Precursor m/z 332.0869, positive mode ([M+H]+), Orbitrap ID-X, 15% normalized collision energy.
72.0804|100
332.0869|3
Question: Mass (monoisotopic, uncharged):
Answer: 331.0798
Question: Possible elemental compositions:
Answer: C18H18ClNOS (-0.4 ppm), C11H9F4N7O (-2.6 ppm), C14H19FNO3PS (-3.3 ppm); 32 CHNOPSFCl formulas within 5 ppm
Question: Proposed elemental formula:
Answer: C18H18ClNOS
Question: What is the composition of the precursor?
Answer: C18H19ClNOS+
Question: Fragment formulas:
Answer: 72.0804 C4H10N+
Question: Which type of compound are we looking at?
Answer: Organoheterocyclic compounds > Benzothiepins > Dibenzothiepins
Question: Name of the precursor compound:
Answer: zotepine
Question: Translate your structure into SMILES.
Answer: CN(C)CCOC1=Cc2ccccc2Sc2ccc(Cl)cc21
